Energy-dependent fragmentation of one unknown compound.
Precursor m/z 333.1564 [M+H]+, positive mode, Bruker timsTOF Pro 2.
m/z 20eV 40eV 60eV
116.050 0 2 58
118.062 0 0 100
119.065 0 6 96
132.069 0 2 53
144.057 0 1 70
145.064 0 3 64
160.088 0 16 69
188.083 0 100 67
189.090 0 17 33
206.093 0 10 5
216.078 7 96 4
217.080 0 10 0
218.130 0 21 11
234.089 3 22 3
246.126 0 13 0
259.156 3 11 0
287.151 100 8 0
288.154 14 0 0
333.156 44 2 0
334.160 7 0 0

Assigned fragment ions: 287.151 C15H19N4O2+; 259.156 C14H19N4O+; 216.078 C11H10N3O2+; 188.083 C10H10N3O+; 160.088 C9H10N3+; 144.057 C8H6N3+. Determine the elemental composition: C16H20N4O4. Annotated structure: CCC(C(=O)O)N(C)C(=O)c1cc(C2CC2)nc2c1c(=O)[nH]n2C.
